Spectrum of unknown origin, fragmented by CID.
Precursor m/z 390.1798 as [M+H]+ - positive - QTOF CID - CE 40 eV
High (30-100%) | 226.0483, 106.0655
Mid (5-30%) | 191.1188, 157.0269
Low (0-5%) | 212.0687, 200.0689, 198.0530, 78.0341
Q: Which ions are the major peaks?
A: 226.0483 C11H7F3NO+; 198.0530 C10H7F3N+; 191.1188 C11H15N2O+; 106.0655 C7H8N+; 78.0341 C5H4N+
Q: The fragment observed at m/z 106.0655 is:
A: C7H8N+
Q: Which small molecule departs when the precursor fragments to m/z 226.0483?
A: C10H16N2
Q: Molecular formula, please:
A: C21H22F3N3O
Q: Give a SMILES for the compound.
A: CCCN(CCc1ccccn1)C(=O)c1cc2cc(C(F)(F)F)ccc2n1C
